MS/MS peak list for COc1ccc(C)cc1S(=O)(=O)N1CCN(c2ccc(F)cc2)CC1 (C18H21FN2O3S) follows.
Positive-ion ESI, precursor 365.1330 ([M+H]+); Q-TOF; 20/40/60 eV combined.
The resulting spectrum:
  138.072,100 C8H9FN+
  180.106,35
  365.133,22 C18H22FN2O3S+
  179.098,4 C10H12FN2+
  91.054,2 C7H7+
  123.048,2
